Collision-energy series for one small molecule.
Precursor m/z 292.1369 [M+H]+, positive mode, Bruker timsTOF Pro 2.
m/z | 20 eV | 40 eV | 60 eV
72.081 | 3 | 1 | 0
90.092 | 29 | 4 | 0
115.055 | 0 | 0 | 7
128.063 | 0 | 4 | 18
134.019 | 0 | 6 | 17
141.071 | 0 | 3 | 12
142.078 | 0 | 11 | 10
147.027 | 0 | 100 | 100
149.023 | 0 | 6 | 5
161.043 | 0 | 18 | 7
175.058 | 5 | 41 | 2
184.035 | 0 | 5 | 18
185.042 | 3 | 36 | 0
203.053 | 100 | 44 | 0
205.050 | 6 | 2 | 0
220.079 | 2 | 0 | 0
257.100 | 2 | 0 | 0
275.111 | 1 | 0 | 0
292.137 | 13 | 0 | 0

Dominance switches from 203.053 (C12H11OS+) to 147.027 (C9H7S+) across the collision energy range.
Neutral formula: C16H21NO2S. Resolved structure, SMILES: CC(C)(CO)NC(=O)CCCc1csc2ccccc12.
